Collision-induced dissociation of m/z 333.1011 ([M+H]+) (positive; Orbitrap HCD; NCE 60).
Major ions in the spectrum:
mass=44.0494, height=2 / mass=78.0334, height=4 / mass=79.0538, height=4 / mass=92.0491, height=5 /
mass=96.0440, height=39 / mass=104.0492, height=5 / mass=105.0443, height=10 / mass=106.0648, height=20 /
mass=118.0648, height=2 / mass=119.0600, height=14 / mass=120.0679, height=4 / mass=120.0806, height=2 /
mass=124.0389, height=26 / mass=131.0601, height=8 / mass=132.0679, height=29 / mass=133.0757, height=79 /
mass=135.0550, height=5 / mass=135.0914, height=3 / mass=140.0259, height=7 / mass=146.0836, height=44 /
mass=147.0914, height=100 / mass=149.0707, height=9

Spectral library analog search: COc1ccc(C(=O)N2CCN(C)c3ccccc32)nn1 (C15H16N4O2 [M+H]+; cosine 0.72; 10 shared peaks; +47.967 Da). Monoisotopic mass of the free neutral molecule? 332.0943. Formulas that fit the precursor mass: C13H18FN2O5P (+0.3 ppm), C15H16N4O3S (-1.5 ppm), C9H15F3N4O6 (-1.6 ppm), C9H19Cl2FN6O2 (+2.3 ppm), C9H22Cl2N6OS (-4.4 ppm); 36 CHNOPSFCl formulas within 5 ppm. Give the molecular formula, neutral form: C15H16N4O3S. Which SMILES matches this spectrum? CN1c2ccccc2N(CCNC(=O)c2ccccn2)S1(=O)=O.
